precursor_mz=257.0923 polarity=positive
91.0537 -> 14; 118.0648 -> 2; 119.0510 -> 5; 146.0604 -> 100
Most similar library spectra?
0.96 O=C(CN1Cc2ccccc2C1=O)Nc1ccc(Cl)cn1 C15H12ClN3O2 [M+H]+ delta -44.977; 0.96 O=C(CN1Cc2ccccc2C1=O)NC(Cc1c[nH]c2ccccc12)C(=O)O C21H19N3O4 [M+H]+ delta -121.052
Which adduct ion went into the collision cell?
[M+H-H2O]+
Give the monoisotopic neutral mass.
274.0954
Identify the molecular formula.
C14H14N2O4
Interpreted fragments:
146.0604 C9H8NO+; 119.0510 C8H7O+; 91.0537 C7H7+
Do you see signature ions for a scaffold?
91.0537 = benzyl/tropylium
Structure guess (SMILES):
O=C(CN1Cc2ccccc2C1=O)NC1(C(=O)O)CC1
MS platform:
Bruker timsTOF Pro 2
CE:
40 eV
Collision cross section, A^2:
155.4
